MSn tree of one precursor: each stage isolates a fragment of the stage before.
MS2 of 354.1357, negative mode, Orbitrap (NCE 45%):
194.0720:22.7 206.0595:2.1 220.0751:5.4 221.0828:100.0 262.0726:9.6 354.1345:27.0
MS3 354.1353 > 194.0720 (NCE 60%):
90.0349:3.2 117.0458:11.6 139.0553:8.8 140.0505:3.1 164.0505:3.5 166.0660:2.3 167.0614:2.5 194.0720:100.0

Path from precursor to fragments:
C21H16N5O- -(C9H8N2O)-> C12H8N3-
Question: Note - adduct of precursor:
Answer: [M-H]-
Question: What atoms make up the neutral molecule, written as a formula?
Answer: C21H17N5O
Question: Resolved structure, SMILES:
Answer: c1cnccc1-c1n[nH]c2cc3c(cc12)CN(Cc1ccccc1)C(=O)N3
